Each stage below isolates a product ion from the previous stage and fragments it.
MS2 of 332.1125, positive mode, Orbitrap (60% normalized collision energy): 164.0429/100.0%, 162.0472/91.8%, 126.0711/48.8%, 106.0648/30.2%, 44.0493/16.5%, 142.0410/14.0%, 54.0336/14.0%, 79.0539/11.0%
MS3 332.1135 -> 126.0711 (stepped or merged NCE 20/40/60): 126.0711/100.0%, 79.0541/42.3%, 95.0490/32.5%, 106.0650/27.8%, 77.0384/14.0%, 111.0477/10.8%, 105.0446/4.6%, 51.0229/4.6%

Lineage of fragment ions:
C13H14F4N5O+ -(C6H5F3N4O)-> C7H9FN+
Adduct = [M+H]+
Formula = C13H13F4N5O
Smiles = Cc1cccc(NC(=O)NC(C)c2nc(C(F)(F)F)n[nH]2)c1F
